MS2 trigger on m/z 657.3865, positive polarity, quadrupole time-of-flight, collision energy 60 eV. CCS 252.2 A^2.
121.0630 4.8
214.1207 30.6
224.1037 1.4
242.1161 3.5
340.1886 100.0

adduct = [2M+Na]+
formula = C19H27NO3
precursor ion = C38H54N2NaO6+
fragments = 340.1886 C19H27NNaO3+; 214.1207 C12H17NNaO+; 121.0630 C6H10NaO+
smiles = O=C(N1CCCC(CO)(c2ccccc2)C1)C1(O)CCCCC1
name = 1-[3-(hydroxymethyl)-3-phenylpiperidine-1-carbonyl]cyclohexan-1-ol
